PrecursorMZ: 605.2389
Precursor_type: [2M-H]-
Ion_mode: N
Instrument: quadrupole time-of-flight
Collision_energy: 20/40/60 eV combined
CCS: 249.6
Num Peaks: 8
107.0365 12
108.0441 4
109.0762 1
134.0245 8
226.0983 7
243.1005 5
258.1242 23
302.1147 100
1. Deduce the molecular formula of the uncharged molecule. C15H17N3O4
2. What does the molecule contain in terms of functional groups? carboxylic acid; amide; methoxy; benzene ring; pyrazole
3. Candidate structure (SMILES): COc1cc(C(=O)O)ccc1NC(=O)CCc1cnn(C)c1
